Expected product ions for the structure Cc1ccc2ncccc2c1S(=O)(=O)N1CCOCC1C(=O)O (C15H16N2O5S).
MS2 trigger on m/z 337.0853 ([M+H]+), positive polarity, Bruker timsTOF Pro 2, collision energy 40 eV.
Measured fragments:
(142.066,13)
(143.074,100)
(158.061,23)
(160.076,2)
(206.027,11)
(208.043,3)
(337.085,3)
Collision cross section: 169.3
